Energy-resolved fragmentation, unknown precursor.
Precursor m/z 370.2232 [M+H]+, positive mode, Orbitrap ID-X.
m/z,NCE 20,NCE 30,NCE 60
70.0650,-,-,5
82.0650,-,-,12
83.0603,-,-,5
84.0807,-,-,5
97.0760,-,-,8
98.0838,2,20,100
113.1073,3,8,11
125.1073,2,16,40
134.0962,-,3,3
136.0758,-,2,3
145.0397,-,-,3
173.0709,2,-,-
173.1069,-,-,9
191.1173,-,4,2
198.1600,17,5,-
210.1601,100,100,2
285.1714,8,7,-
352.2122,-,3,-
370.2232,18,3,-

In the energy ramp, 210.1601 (C11H20N3O+) starts as the base peak and 98.0838 (C5H10N2+) ends as it.
Question: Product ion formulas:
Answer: 210.1601 C11H20N3O+; 198.1600 C10H20N3O+; 125.1073 C7H13N2+; 113.1073 C6H13N2+; 98.0838 C5H10N2+; 82.0650 C5H8N+
Question: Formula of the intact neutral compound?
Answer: C20H27N5O2
Question: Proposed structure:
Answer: CC(C(=O)NC1CC1)N1CCN(CCc2nc(-c3ccccc3)no2)CC1
